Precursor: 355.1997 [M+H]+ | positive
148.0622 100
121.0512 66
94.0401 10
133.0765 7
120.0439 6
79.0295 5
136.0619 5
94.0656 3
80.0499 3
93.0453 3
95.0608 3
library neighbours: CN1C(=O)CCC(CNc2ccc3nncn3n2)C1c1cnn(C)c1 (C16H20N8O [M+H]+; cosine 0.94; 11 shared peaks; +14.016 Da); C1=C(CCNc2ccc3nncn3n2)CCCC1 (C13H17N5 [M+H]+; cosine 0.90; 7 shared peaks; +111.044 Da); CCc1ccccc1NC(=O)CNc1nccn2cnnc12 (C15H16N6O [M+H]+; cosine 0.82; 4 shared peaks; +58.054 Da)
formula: C17H22N8O
rdbe: 11
smiles: CCN1C(=O)CCC(CNc2ccc3nncn3n2)C1c1cnn(C)c1
instrument: Bruker timsTOF Pro 2
collision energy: 60 eV
ccs: 185.9
